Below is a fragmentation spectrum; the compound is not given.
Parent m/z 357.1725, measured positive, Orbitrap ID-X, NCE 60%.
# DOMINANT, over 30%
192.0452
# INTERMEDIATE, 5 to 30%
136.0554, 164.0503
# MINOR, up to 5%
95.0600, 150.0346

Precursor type [M+H]+; M(neutral) = 357.1725 - 1.0073 = 356.1652 Da.
Q: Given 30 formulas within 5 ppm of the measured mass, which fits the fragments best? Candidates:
C19H21FN4O2 +1.0 ppm, 100%
C12H29N4O4PS +1.4 ppm, 100%
C16H22F2N4O3 -2.2 ppm, 100%
C17H26FN2O3P -3.6 ppm, 100%
No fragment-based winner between C19H21FN4O2 and C16H22F2N4O3; C19H21FN4O2 is assigned (+1.0 ppm, RDBE 11).
The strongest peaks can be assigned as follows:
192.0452 C10H7FNO2+, loss of C9H15N3
164.0503 C9H7FNO+, loss of C10H15N3O
150.0346 C8H5FNO+, loss of C11H17N3O
136.0554 C8H7FN+, loss of C11H15N3O2
Observed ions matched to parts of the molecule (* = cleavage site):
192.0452 *C(=O)c1cc2c(cc1F)NC(=O)CC2
164.0503 *c1cc2c(cc1F)NC(=O)CC2
Formula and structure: C19H21FN4O2; Cn1nccc1C1CCCN(C(=O)c2cc3c(cc2F)NC(=O)CC3)C1
